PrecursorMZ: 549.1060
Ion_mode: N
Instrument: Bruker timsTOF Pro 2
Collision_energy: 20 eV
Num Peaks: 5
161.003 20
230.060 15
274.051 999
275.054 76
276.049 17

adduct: [2M-H]-
formula: C9H13N3O5S
smiles: Cc1onc(N)c1S(=O)(=O)NC1CC(C(=O)O)C1
